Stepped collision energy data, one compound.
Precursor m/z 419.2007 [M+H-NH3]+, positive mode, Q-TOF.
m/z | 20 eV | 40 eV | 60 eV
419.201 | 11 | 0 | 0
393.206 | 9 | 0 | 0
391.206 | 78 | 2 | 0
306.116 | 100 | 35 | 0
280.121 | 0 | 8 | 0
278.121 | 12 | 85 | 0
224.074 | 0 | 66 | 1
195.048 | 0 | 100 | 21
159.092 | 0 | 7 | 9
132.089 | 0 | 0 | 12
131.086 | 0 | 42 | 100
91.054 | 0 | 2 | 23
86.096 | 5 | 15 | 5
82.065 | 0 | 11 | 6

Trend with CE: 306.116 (C16H20NO3S+) dominant early, 131.086 (C10H11+) dominant late.
fragments: 391.206 C21H31N2O3S+; 306.116 C16H20NO3S+; 278.121 C15H20NO2S+; 224.074 C11H14NO2S+; 195.048 C10H11O2S+; 131.086 C10H11+; 91.054 C7H7+; 86.096 C5H12N+
formula: C22H33N3O4S
smiles: N(C(=O)C1CCN(S(=O)(=O)c2ccc3c(c2)CCCC3)CC1)C(C(N)=O)C(C)(C)C
